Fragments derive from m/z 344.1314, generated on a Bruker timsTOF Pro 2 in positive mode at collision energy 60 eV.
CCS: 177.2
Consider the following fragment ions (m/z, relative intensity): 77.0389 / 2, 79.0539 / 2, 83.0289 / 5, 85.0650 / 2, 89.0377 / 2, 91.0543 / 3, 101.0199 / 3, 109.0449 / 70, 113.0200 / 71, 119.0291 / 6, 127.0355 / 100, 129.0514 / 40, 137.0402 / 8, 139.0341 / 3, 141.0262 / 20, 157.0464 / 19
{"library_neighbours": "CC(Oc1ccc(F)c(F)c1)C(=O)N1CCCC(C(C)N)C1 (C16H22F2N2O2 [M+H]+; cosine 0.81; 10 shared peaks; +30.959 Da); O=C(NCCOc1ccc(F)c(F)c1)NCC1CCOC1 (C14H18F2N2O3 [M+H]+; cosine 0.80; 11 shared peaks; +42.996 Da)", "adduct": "[M+H]+", "formula": "C16H19F2NO5", "smiles": "CC(Oc1ccc(F)c(F)c1)C(=O)N(CC(=O)O)C1CCOCC1"}
